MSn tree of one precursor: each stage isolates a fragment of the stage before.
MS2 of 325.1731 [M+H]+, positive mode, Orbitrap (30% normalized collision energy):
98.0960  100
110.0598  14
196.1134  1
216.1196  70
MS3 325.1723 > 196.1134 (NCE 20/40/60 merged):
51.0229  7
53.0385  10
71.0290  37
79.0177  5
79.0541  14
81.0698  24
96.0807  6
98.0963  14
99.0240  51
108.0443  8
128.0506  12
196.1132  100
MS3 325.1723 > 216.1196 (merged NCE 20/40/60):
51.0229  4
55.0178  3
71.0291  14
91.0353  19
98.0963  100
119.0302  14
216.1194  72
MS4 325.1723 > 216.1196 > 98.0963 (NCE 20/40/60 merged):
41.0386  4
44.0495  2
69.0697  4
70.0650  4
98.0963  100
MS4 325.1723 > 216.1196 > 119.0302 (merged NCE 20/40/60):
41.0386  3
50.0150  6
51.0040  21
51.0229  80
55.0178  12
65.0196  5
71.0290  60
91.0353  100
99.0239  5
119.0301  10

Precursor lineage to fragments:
C17H23F2N2O2+ -(C6H8FNO)-> C11H15FNO+
C17H23F2N2O2+ -(C6H7NO)-> C11H16F2NO+ -(C5H4F2O)-> C6H12N+
C17H23F2N2O2+ -(C6H7NO)-> C11H16F2NO+ -(C6H11N)-> C5H5F2O+
{"formula": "C17H22F2N2O2", "smiles": "Cc1cnccc1OCC1CCN(C(=O)C2CC(F)(F)C2)CC1"}
